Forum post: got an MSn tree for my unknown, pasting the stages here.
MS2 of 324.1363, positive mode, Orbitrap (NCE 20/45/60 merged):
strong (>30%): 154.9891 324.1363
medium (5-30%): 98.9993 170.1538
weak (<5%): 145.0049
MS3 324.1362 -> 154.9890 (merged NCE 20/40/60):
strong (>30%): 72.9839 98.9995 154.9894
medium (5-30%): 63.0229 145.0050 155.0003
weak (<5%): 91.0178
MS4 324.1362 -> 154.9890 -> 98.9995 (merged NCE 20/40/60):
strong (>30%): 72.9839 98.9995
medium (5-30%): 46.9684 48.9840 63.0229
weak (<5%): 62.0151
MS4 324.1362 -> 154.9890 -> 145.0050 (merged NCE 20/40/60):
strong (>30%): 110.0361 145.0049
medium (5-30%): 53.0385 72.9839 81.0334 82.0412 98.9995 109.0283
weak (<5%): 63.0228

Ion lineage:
C17H23ClNO3+ -(C10H19NO)-> C7H4ClO2+ -(C2O2)-> C5H4Cl+
Q: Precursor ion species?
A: [M+H]+
Q: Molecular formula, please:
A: C17H22ClNO3
Q: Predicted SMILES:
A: O=C(c1ccc(O)c(Cl)c1)N1CCC(C2CCOCC2)CC1
